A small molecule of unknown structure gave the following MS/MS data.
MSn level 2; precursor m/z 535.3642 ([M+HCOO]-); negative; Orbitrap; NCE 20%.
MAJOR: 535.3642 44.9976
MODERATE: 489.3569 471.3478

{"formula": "C30H50O5", "class": "Lipids and lipid-like molecules > Prenol lipids", "smiles": "CC(CC(O)C(O)C(C)(C)O)C1=C2CC(O)C3C4(C)CCC(=O)C(C)(C)C4CCC3(C)C2(C)CC1", "name": "Alisol A", "reported_from": "Alisma plantago-aquatica"}
